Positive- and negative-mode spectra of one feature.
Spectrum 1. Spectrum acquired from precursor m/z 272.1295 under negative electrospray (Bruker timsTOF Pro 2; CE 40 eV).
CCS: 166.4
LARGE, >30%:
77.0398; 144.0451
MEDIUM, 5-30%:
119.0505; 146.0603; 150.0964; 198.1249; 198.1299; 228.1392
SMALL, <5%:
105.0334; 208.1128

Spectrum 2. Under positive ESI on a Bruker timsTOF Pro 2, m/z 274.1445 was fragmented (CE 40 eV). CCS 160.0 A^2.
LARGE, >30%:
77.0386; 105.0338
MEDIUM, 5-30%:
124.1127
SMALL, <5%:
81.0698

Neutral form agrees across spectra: 273.1368 from 272.1295 as [M-H]-, 273.1372 from 274.1445 as [M+H]+.
{"formula": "C16H19NO3", "fragments": "from the [M-H]- precursor, 228.1392 C15H18NO-, 146.0603 C9H8NO-, 144.0451 C9H6NO-, 119.0505 C8H7O-, 77.0398 C6H5-", "smiles": "O=C(O)C1CC2CCCCC2N1C(=O)c1ccccc1"}
